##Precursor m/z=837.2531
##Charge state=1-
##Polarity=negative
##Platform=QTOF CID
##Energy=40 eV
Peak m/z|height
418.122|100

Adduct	[2M-H]-
Formula	C23H21N3O3S
